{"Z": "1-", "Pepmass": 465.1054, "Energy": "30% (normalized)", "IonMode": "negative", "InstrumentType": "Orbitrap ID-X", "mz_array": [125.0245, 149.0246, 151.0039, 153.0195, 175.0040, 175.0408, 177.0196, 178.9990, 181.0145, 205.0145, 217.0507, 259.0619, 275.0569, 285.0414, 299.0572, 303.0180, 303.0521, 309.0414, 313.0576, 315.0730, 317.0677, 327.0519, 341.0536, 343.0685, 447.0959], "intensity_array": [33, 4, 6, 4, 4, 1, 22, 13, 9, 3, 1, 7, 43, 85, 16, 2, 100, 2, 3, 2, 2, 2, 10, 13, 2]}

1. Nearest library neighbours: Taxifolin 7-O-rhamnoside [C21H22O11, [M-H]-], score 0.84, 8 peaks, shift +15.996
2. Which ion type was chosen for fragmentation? [M-H]-
3. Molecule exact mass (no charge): 466.1111
4. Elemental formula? C21H22O12
5. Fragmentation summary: 303.0521 C15H11O7-; 285.0414 C15H9O6-; 275.0569 C14H11O6-
6. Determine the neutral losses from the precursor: C6H10O5 (an anhydrohexose) to 303.0521, C6H12O6 (a hexose) to 285.0414
7. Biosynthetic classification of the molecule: Shikimates and Phenylpropanoids / Flavonoids
8. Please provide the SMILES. O=C1c2c(O)cc(OC3OC(CO)C(O)C(O)C3O)cc2OC(c2ccc(O)c(O)c2)C1O
9. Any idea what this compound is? Taxifolin 7-glucoside
